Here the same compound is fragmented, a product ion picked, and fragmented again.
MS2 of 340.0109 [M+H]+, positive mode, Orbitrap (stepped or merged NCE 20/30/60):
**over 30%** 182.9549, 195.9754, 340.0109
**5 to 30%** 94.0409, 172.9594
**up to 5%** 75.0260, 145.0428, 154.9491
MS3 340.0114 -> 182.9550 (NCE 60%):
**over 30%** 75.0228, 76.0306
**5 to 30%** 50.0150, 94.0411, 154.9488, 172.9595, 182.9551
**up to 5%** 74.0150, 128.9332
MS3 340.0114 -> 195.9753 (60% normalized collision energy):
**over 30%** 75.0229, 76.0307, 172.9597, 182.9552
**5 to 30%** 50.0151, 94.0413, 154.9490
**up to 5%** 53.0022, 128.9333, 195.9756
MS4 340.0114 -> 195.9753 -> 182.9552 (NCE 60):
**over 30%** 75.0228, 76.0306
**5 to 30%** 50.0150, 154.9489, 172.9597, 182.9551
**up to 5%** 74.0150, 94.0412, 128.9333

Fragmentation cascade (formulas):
C13H15BrN3OS+ -(C5H8N2OS)-> C8H7BrN+
Molecular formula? C13H14BrN3OS. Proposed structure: CCC1SC(NN=C(C)c2ccc(Br)cc2)=NC1=O.
